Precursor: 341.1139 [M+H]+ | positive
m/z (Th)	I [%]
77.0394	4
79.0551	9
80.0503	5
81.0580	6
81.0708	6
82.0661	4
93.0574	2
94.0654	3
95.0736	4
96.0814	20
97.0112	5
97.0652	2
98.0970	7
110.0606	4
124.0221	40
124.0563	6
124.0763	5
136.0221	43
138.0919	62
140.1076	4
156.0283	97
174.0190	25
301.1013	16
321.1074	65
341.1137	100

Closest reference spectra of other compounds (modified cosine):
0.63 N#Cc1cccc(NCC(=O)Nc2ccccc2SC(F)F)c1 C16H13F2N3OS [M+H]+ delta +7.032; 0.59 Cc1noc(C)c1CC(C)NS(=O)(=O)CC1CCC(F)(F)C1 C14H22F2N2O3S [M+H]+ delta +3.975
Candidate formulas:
C13H19F3N2O3S (-0.7 ppm), C7H20F3N6O2PS (+2.4 ppm), C16H18F2N2O2S (+2.7 ppm), C10H19Cl2FN8 (-8.1 ppm), C8H17ClF4N6O2 (+8.4 ppm); 87 CHNOPSFCl formulas within 10 ppm
Q: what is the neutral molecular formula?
C16H18F2N2O2S
What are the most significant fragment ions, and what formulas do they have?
321.1074 C16H18FN2O2S+; 156.0283 C7H7FNS+; 136.0221 C7H6NS+
Write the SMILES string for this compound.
CCC(C(=O)Nc1ccc(SC(F)F)cc1)c1c(C)noc1C
Which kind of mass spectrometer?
Bruker timsTOF Pro 2
Collision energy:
stepped 20/40/60 eV
CCS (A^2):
179.8
